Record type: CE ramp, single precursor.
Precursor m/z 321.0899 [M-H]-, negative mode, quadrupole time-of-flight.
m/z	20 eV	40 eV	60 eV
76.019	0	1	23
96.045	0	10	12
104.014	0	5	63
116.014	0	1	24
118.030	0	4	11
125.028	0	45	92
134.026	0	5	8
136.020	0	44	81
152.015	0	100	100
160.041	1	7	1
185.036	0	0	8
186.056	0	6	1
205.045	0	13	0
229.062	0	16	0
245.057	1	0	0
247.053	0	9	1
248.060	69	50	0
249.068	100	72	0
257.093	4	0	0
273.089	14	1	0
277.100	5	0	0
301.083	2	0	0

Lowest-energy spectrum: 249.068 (C12H10FN2O3-) on top. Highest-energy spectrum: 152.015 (C7H3FNO2-) on top.
{"fragments": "249.068 C12H10FN2O3-, 248.060 C12H9FN2O3-, 229.062 C12H9N2O3-, 152.015 C7H3FNO2-, 136.020 C7H3FNO-, 125.028 C6H4FNO-, 118.030 C7H4NO-, 116.014 C7H2NO-", "formula": "C15H15FN2O5", "smiles": "Cc1nc(C)c(C(=O)Nc2ccc(OC(C)C(=O)O)c(F)c2)o1"}
